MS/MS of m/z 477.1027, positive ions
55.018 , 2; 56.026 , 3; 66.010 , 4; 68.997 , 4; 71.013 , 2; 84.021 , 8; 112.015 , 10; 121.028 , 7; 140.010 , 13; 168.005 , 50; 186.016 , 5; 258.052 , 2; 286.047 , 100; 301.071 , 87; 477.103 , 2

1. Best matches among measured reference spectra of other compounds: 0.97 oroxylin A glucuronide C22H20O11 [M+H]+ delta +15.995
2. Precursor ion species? [M+H]+
3. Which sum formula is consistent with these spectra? C22H20O12
4. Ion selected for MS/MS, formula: C22H21O12+
5. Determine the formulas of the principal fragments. 301.071 C16H13O6+; 286.047 C15H10O6+; 140.010 C6H4O4+; 112.015 C5H4O3+; 84.021 C4H4O2+; 68.997 C3HO2+; 66.010 C4H2O+
6. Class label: Flavonoid glycosides
7. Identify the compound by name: 6-O-Methylscutellarin
8. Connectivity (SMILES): COc1c(OC2OC(C(=O)O)C(O)C(O)C2O)cc2oc(-c3ccc(O)cc3)cc(=O)c2c1O
9. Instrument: Orbitrap ID-X, MSn scans merged into one pseudo-MS2
10. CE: merged NCE 20/30/40/60
